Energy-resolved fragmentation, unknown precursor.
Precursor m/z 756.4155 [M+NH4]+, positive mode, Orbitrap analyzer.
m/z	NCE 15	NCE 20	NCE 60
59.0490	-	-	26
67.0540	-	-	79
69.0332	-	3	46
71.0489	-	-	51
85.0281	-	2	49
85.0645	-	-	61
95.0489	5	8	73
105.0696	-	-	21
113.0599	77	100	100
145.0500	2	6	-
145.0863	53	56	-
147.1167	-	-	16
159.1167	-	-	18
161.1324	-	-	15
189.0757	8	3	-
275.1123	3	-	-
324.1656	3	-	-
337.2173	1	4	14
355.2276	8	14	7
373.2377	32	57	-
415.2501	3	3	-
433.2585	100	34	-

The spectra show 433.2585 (C25H37O6+) as the strongest signal at low energy, with 113.0599 (C6H9O2+) taking its place at high energy.
1. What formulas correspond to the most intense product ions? 433.2585 C25H37O6+; 373.2377 C23H33O4+; 355.2276 C23H31O3+; 337.2173 C23H29O2+; 161.1324 C12H17+; 159.1167 C12H15+; 147.1167 C11H15+; 145.0863 C7H13O3+
2. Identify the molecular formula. C38H58O14
3. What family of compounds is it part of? Lipids and lipid-like molecules > Steroids and steroid derivatives > Steroid lactones
4. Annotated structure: COC1CC(OC2CCC3(C)C(CCC4C3CCC3(C)C(C5=CC(=O)OC5)C(OC(C)=O)CC43O)C2)OC(C)C1OC1OC(CO)C(O)C(O)C1O
5. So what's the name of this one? Urechitoxin
